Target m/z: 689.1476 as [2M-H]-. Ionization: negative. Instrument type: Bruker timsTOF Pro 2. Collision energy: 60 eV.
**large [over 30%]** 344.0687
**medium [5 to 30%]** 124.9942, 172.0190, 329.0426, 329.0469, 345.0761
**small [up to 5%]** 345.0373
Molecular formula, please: C14H14F3N3O2S
Label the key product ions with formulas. 344.0687 C14H13F3N3O2S-
